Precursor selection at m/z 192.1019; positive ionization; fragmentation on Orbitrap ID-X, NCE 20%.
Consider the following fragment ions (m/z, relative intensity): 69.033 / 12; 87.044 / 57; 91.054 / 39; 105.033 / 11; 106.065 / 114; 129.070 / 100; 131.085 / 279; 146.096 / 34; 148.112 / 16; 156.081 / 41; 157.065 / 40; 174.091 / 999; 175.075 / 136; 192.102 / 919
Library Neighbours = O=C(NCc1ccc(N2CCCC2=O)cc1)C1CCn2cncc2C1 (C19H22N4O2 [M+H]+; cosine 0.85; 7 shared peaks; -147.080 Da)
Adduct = [M+H]+
Formula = C11H13NO2
Precursor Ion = C11H14NO2+
Rdbe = 6
Smiles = O=C(O)C1CCNC1c1ccccc1
